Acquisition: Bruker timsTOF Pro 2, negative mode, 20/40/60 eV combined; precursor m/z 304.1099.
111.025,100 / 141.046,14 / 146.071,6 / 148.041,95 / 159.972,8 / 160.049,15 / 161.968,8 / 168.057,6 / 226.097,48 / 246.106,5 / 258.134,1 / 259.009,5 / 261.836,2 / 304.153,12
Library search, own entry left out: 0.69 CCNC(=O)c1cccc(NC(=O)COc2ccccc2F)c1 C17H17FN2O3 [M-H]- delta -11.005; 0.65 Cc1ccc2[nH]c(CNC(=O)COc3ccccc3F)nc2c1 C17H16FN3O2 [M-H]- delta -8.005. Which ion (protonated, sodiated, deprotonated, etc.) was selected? [M-H]-. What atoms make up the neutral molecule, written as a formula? C15H16FN3O3. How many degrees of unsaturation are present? 9. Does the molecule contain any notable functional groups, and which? amide, benzene ring, pyrazole, aryl fluoride. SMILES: O=C(COc1ccccc1F)NC1CCOC1c1ccn[nH]1.
